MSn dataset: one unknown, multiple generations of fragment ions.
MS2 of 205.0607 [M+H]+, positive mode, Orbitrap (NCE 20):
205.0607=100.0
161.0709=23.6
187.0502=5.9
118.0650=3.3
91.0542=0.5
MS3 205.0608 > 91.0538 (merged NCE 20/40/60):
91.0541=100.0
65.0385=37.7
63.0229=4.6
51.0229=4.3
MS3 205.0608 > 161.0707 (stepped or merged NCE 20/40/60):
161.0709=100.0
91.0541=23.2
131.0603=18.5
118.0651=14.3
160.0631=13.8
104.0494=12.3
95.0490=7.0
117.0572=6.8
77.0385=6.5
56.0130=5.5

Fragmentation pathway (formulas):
C10H9N2O3+ -(CO2)-> C9H9N2O+
FORMULA	C10H8N2O3
SMILES	O=C(O)c1ccc(-n2cc[nH]c2=O)cc1
